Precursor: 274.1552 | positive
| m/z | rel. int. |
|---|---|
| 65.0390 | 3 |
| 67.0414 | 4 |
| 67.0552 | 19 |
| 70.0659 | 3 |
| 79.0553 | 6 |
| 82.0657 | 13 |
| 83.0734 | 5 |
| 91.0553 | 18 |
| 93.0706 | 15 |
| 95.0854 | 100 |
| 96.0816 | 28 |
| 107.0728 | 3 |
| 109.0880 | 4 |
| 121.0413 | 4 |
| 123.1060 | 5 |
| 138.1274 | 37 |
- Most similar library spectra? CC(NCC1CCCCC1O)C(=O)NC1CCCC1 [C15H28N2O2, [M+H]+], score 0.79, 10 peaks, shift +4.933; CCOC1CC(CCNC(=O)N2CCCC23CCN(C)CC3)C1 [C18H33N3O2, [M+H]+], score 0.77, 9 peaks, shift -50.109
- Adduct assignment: [M+H]+
- Which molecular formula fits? C15H19N3O2
- What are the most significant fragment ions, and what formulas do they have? 96.0816 C6H10N+, 95.0854 C7H11+, 93.0706 C7H9+, 91.0553 C7H7+, 83.0734 C5H9N+, 82.0657 C5H8N+, 79.0553 C6H7+, 67.0552 C5H7+
- Inferred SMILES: CN(Cc1nc(-c2ccoc2)no1)C(C1CC1)C1CC1
- Instrument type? Bruker timsTOF Pro 2
- Collision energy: 40 eV
- Collision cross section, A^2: 166.2
